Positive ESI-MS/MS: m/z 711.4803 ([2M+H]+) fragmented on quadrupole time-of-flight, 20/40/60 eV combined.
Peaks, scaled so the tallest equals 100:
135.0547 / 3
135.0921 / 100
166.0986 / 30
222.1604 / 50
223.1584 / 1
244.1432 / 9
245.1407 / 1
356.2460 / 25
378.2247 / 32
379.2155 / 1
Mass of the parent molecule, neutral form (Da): 355.2372
Write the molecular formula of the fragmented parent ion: C40H59N10O2+
Q: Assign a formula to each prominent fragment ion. 356.2460 C20H30N5O+; 244.1432 C14H18N3O+; 222.1604 C12H20N3O+; 166.0986 C8H12N3O+; 135.0921 C8H11N2+
Assignment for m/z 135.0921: C8H11N2+
Proposed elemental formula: C20H29N5O
RDBE: 9
Groups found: amide, pyrazole
What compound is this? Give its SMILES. CN(C(=O)c1cc(C2CC2)n(C(C)(C)C)n1)C1CCCc2c1cnn2C
